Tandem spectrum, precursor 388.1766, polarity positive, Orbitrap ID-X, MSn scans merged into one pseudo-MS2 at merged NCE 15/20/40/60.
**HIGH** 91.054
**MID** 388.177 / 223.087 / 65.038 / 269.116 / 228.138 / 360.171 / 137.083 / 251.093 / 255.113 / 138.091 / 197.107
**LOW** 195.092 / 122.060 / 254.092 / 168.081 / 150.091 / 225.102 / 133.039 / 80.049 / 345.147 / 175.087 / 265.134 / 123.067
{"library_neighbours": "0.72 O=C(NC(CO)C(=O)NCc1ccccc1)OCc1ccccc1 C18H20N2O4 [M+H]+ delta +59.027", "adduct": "[M+H]+", "neutral_mass": "387.1695", "candidate_formulas": "C22H21N5O2 (-0.5 ppm), C21H25NO6 (+2.9 ppm), C15H27F2NO8 (-3.0 ppm), C13H29N3O8S (+4.6 ppm); 40 CHNOPSFCl formulas within 5 ppm", "formula": "C22H21N5O2", "fragments": "251.093 C14H11N4O+, 138.091 C8H12NO+, 137.083 C8H11NO+, 122.060 C7H8NO+, 91.054 C7H7+", "diagnostic_ions": "91.054 = benzyl/tropylium", "smiles": "COc1ccc(C)cc1NC(=O)c1nnn(Cc2ccccc2)c1-n1cccc1"}
